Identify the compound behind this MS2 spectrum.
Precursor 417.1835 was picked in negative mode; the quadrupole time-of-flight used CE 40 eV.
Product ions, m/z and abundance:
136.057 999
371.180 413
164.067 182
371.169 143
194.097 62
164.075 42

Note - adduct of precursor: [M+HCOO]-
Identify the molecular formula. C21H25FN2O3
Canonical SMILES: COCc1cccc(C(=O)NCC(c2ccc(F)cc2)N2CCOCC2)c1
